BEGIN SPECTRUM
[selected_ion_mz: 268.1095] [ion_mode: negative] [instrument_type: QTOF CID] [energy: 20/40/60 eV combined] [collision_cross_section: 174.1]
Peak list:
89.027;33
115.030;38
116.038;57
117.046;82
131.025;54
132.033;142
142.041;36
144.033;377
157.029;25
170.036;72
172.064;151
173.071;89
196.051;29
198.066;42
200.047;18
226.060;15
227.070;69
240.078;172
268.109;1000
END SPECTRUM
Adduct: [M-H]-
Formula: C15H15N3O2
Smiles: CC#CCNC(=O)c1ccc2[nH]c(=O)n(C3CC3)c2c1
Name: N-(but-2-yn-1-yl)-3-cyclopropyl-2-oxo-2,3-dihydro-1H-1,3-benzodiazole-5-carboxamide
